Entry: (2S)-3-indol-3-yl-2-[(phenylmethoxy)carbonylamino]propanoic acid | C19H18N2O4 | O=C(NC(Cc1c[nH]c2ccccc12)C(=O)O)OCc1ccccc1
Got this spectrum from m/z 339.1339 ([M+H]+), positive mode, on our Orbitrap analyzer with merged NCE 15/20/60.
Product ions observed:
INTENSE (>30%) at m/z 91.054 [C7H7+] / 278.118 [C18H16NO2+].
MODERATE (5-30%) at m/z 130.065 [C9H8N+] / 158.084 [C10H10N2+] / 218.097 / 220.112 / 249.139 [C17H17N2+] / 295.144 [C18H19N2O2+].
FAINT (<5%) at m/z 206.097 / 217.089 / 222.128 / 236.107 / 277.134 [C18H17N2O+] / 339.134 [C19H19N2O4+].
